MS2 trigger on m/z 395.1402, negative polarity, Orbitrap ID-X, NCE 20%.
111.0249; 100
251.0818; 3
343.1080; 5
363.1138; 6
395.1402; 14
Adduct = [M-H]-
Formula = C22H21FN2O4
Fragments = 363.1138 C21H16FN2O3-; 343.1080 C21H15N2O3-; 251.0818 C15H11N2O2-; 111.0249 C6H4FO-
Neutral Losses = CH4O (methanol) to 363.1138
Rdbe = 13
Smiles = COC(=O)C1CC(Oc2ccccc2F)CN1C(=O)Cc1c[nH]c2ccccc12
